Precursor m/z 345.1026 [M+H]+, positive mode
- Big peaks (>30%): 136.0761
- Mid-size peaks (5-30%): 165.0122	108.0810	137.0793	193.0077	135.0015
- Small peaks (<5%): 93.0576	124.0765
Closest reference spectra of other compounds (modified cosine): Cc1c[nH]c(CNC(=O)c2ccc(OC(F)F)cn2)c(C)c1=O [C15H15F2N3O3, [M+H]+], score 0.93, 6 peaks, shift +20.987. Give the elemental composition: C16H16N4O3S. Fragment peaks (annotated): 193.0077 C8H5N2O2S+; 165.0122 C7H5N2OS+; 136.0761 C8H10NO+; 135.0015 C6H3N2S+; 108.0810 C7H10N+. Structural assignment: c12ccsc1ncn(CC(=O)NCc1c(C)cc(C)[nH]c1=O)c2=O. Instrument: Bruker timsTOF Pro 2. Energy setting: 40 eV. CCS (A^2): 179.1.
